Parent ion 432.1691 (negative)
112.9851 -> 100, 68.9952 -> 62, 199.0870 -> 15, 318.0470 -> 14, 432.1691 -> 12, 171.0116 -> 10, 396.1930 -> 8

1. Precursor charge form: [M+Cl]-
2. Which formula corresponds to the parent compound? C22H27N3O4
3. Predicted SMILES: Cc1cc(Oc2ccncc2)ccc1NC(=O)NCC12CCC(CO)(CC1)OC2
4. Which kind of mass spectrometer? Orbitrap ID-X
5. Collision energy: stepped or merged NCE 20/30/60
